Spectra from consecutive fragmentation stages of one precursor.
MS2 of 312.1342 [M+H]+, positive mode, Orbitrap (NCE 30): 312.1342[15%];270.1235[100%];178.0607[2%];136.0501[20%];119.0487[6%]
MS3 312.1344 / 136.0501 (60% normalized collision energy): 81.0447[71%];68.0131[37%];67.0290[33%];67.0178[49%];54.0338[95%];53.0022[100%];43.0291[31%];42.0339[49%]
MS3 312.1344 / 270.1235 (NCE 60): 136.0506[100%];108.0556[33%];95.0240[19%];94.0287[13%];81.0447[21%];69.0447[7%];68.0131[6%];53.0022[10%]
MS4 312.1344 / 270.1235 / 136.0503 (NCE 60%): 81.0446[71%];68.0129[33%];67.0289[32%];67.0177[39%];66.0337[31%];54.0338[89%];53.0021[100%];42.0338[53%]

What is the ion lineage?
C17H18N3O3+, minus C11H12O2 gives C6H6N3O+
C17H18N3O3+, minus C2H2O gives C15H16N3O2+, minus C9H10O gives C6H6N3O+
Formula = C17H17N3O3
Smiles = COc1ccc(C2CC(=O)c3cnc(NC(C)=O)nc3C2)cc1
Name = N-[7-(4-methoxyphenyl)-5-oxo-7,8-dihydro-6H-quinazolin-2-yl]acetamide
